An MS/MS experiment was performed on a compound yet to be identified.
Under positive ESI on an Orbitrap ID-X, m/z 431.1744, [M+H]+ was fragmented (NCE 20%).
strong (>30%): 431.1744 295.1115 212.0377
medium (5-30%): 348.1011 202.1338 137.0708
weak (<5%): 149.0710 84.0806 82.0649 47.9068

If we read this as [M+H]+, the neutral should be 431.1744 - 1.0073 = 430.1671 Da.
Formula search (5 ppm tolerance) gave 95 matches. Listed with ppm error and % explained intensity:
C24H23ClN6 -0.3 ppm, 98%
C13H22N10O7 -0.4 ppm, 98%
C21H26N4O4S -0.8 ppm, 98%
C22H19FN8O +1.3 ppm, 98%
C19H20F2N8O2 -1.4 ppm, 98%
Same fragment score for C21H26N4O4S and C24H23ClN6; reported formula C21H26N4O4S (error -0.8 ppm, RDBE 11).
Formulas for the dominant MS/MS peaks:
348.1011 C16H18N3O4S+, loss of C5H9N
295.1115 C14H19N2O3S+, loss of C7H8N2O
212.0377 C9H10NO3S+, loss of C12H17N3O
202.1338 C12H16N3+, loss of C9H11NO4S
137.0708 C7H9N2O+, loss of C14H18N2O3S
The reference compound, CN(C)S(=O)(=O)c1ccc(C(=O)N2CCC(n3nc(C4CC4)ccc3=O)CC2)cc1, has the formula C21H26N4O4S.
